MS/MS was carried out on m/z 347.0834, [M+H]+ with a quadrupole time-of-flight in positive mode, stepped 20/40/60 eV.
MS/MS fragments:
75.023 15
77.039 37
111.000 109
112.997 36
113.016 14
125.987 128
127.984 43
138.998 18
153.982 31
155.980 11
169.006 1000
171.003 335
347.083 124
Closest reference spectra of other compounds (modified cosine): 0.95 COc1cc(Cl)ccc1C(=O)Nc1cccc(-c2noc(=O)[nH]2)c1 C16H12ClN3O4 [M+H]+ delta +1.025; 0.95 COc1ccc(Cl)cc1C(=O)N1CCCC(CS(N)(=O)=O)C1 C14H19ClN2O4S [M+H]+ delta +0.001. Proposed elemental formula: C14H19ClN2O4S. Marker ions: 77.039 = phenyl. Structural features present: amide, methoxy, sulfonamide, benzene ring, piperidine, aryl chloride. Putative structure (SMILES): COc1cc(Cl)ccc1C(=O)N1CCCC(CS(N)(=O)=O)C1.
